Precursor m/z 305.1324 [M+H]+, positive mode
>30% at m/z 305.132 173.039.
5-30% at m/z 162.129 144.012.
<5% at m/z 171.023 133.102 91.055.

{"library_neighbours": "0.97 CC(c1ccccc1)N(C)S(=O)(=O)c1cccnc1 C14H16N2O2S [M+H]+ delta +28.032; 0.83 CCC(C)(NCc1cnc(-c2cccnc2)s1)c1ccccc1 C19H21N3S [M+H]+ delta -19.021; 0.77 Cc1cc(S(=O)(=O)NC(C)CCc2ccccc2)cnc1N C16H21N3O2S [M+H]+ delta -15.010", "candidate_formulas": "C7H22FN6O2PS (+1.5 ppm), C16H20N2O2S (+1.9 ppm), C18H21ClO2 (+7.0 ppm), C9H17FN8OS (+7.0 ppm); 42 CHNOPSFCl formulas within 10 ppm", "formula": "C16H20N2O2S", "groups": "sulfonamide, benzene ring, pyridine", "smiles": "CC(C)C(c1ccccc1)N(C)S(=O)(=O)c1cccnc1", "instrument": "Bruker timsTOF Pro 2", "collision_energy": "20 eV", "ccs": "168.4"}
